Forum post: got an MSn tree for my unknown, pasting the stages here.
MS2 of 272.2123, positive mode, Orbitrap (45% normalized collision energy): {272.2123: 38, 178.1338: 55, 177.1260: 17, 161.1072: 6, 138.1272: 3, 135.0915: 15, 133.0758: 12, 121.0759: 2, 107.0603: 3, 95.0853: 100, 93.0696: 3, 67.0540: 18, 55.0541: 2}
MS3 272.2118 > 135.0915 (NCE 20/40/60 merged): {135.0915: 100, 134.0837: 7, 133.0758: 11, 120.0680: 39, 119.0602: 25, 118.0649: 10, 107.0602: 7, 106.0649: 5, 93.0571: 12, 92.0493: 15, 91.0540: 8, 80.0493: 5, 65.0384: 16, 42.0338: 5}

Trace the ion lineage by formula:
C17H26N3+ -(C9H15N)-> C8H11N2+
Give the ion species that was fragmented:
[M+H]+
What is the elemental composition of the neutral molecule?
C17H25N3
SMILES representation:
Nc1ccc(N2CCN(C3CC4CCC3C4)CC2)cc1
